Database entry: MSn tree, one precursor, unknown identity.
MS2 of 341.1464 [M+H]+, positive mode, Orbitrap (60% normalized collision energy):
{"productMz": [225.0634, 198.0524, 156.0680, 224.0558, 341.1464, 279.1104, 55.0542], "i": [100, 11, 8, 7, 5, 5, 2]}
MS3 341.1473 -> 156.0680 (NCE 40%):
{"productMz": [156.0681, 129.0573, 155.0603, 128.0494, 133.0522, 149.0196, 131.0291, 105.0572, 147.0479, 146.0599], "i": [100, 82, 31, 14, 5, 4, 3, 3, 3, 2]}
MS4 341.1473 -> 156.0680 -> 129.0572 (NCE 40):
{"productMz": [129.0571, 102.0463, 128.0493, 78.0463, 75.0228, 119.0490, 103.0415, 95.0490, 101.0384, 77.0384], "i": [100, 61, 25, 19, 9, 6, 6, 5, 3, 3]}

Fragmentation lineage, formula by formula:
C17H20F3N2O2+ -(C7H12F3O2)-> C10H8N2+ -(CHN)-> C9H7N+
1. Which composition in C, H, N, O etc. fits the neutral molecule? C17H19F3N2O2
2. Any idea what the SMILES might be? OCCOC1CCN(c2ccnc3cc(C(F)(F)F)ccc23)CC1
